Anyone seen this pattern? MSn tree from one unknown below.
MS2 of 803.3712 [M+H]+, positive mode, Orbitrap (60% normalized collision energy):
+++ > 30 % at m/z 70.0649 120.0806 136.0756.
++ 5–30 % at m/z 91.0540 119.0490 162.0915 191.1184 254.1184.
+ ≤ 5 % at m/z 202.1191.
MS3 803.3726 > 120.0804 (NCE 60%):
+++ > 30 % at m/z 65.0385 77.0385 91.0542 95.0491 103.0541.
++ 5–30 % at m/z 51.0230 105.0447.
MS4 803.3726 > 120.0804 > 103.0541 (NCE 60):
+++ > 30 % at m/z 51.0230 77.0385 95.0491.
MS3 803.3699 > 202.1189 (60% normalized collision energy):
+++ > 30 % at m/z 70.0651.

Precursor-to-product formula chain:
C40H51N8O10+ -(C32H41N7O10)-> C8H10N+ -(H3N)-> C8H7+
C40H51N8O10+ -(C32H35N5O7)-> C8H16N3O3+
FORMULA: C40H50N8O10
SMILES: CC(NC(=O)C(N)Cc1ccc(O)cc1)C(=O)NC(Cc1ccccc1)C(=O)NCC(=O)NC(Cc1ccc(O)cc1)C(=O)N1CCCC1C(=O)NC(CO)C(N)=O
NAME: Dermorphin
